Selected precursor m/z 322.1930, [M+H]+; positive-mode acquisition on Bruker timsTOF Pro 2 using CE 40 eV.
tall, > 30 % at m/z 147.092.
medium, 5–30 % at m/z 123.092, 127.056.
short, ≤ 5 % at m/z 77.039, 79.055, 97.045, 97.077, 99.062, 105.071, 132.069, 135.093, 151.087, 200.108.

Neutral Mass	321.1853
Precursor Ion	C17H25FN3O2+
Fragments	127.056 C7H8FO+
Formula	C17H24FN3O2
Smiles	COC1CC(c2nc(C)c(C)[nH]2)N(C(=O)C(F)=C2CCCC2)C1
